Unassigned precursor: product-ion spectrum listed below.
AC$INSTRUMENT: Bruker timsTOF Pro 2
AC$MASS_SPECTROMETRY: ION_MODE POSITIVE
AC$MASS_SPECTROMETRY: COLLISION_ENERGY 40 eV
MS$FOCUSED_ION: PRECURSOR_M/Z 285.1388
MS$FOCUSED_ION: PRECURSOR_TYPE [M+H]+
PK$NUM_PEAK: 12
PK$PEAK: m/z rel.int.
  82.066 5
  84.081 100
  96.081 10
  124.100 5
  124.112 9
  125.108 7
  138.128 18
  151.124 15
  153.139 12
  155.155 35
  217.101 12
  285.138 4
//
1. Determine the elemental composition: C12H20N4O2S
2. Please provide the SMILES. n1cc[nH]c1S(=O)(=O)N1CC2CCCN2CC1CC
